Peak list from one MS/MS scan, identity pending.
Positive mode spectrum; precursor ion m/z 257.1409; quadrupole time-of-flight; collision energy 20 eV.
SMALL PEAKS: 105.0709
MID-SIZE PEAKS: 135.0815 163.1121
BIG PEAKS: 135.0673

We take [M+H]+, so the intact neutral weighs 257.1409 - 1.0073 = 256.1336 Da.
A 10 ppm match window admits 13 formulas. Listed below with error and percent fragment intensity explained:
C11H17FN4O2 +0.3 ppm, 100%
C12H21N2O2P -1.7 ppm, 100%
C13H21ClN2O -2.4 ppm, 100%
C8H18F2N4O3 -4.2 ppm, 100%
C14H16N4O +4.7 ppm, 100%
Parsimony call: C14H16N4O (+4.7 ppm, RDBE 9) beats C11H17FN4O2, which covers the fragments equally but needs more heteroatom kinds.
The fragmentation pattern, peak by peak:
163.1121 C11H15O+, loss of C3H2N4
135.0815 C9H11O+, loss of C5H6N4
135.0673 C6H7N4+, loss of C8H10O
Likely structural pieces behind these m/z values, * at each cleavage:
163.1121 *CCCOc1ccc(C)c(C)c1
135.0815 *COc1ccc(C)c(C)c1
135.0673 *CCCn1cnc(C#N)n1
The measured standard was 1-[3-(3,4-dimethylphenoxy)propyl]-1H-1,2,4-triazole-3-carbonitrile (C14H16N4O), SMILES Cc1ccc(OCCCn2cnc(C#N)n2)cc1C.
